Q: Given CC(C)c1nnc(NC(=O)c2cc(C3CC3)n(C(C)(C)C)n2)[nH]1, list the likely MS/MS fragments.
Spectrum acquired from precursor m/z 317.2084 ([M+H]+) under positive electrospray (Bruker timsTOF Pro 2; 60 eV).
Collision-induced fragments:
| m/z | rel. int. | ion |
|---|---|---|
| 77.0385 | 100 |  |
| 79.0179 | 3 |  |
| 79.0540 | 6 |  |
| 80.0492 | 6 |  |
| 81.0453 | 3 | C4H5N2+ |
| 85.0507 | 9 | C2H5N4+ |
| 93.0335 | 6 |  |
| 95.0491 | 6 |  |
| 110.0603 | 9 |  |
| 111.0668 | 8 | C4H7N4+ |
| 112.0746 | 14 |  |
| 121.0288 | 20 | C5H3N3O+ |
| 127.0982 | 45 | C5H11N4+ |
| 135.0557 | 88 | C7H7N2O+ |
| 138.0543 | 3 | C5H6N4O+ |
| 153.0781 | 4 | C6H9N4O+ |
| 161.0822 | 5 |  |
| 199.0997 | 3 |  |
| 227.1039 | 6 | C11H11N6+ |
| 243.1362 | 3 | C12H15N6+ |
CCS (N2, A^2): 186.1
